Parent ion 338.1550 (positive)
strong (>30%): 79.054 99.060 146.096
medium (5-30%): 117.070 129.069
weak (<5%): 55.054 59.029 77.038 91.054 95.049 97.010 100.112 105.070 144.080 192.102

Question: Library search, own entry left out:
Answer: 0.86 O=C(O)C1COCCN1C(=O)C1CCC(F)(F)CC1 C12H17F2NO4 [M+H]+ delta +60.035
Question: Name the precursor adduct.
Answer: [M+H]+
Question: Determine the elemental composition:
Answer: C18H21F2NO3
Question: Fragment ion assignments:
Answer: 146.096 C10H12N+; 129.069 C10H9+; 117.070 C9H9+; 105.070 C8H9+; 99.060 C6H8F+; 95.049 C6H7O+; 79.054 C6H7+; 59.029 C3H4F+
Question: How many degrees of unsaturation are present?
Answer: 8
Question: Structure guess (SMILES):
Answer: O=C(C1CCC(F)(F)CC1)N1CCC(C(=O)O)(c2ccccc2)C1
Question: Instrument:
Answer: Orbitrap ID-X
Question: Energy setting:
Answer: 60% (normalized)
